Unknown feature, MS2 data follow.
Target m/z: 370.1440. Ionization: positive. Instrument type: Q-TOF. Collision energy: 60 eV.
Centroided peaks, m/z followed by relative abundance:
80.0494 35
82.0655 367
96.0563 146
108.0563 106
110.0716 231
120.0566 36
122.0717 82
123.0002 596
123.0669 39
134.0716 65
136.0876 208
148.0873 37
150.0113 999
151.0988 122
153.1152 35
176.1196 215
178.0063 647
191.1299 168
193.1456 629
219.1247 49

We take [M+H]+, so the intact neutral weighs 370.1440 - 1.0073 = 369.1367 Da.
Mass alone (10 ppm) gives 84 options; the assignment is C19H20ClN5O, error +2.9 ppm, RDBE 12.
Peak-by-peak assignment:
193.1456 C10H17N4+, loss of C9H4ClNO
191.1299 C10H15N4+, loss of C9H6ClNO
178.0063 C9H5ClNO+, loss of C10H16N4
150.0113 C8H5ClN+, loss of C11H16N4O
136.0876 C7H10N3+, loss of C12H11ClN2O
110.0716 C5H8N3+, loss of C14H13ClN2O
108.0563 C5H6N3+, loss of C14H15ClN2O
96.0563 C4H6N3+, loss of C15H15ClN2O
82.0655 C5H8N+, loss of C14H13ClN4O
Proposed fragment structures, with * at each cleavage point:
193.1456 *N1CCC(c2nncn2C2CC2)CC1
191.1299 *N1CCC(c2nncn2C2CC2)CC1
178.0063 *C(=O)c1[nH]c2ccccc2c1Cl
150.0113 *c1[nH]c2ccccc2c1Cl
ID: O=C(c1[nH]c2ccccc2c1Cl)N1CCC(c2nncn2C2CC2)CC1  FORMULA: C19H20ClN5O
